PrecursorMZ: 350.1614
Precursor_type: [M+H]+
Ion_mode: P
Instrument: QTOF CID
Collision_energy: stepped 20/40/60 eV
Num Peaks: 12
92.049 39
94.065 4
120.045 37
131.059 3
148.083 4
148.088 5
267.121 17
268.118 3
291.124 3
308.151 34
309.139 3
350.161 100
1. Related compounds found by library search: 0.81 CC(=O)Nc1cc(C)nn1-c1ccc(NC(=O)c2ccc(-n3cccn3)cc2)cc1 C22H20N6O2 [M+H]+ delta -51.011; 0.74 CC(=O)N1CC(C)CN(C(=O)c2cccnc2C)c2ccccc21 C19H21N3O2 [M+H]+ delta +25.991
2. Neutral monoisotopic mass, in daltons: 349.1539
3. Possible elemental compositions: C19H19N5O2 (+0.7 ppm), C13H24ClF4N3O (-0.8 ppm), C16H28FNO2S2 (-1.2 ppm), C17H18F3N5 (+7.7 ppm), C14H17F2N9 (-9.7 ppm); 54 CHNOPSFCl formulas within 10 ppm
4. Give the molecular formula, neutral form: C19H19N5O2
5. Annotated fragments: 308.151 C17H18N5O+; 291.124 C17H15N4O+; 120.045 C7H6NO+; 94.065 C6H8N+; 92.049 C6H6N+
6. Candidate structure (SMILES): CC(=O)Nc1cc(C)nn1-c1ccc(NC(=O)c2cccnc2C)cc1
